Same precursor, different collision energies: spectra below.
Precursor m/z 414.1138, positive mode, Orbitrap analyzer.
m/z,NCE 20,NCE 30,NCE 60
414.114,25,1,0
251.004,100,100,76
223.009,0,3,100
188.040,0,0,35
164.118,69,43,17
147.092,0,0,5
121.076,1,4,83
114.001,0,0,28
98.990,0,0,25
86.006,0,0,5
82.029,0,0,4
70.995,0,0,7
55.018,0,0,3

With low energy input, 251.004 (C11H8ClN2OS+) is the prominent product ion; with high energy input, 223.009 (C10H8ClN2S+) is.
{"adduct": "[M+H]+", "formula": "C20H20ClN5OS", "smiles": "O=C(Cc1csc(Nc2cccc(Cl)c2)n1)N1CCN(c2ccccn2)CC1"}
